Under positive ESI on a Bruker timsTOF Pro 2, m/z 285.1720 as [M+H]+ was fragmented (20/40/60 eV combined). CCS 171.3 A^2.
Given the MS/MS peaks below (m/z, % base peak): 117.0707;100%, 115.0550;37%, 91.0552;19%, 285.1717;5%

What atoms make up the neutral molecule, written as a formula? C16H20N4O. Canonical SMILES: OC1(Cn2ccnn2)CCN(CC=Cc2ccccc2)C1.
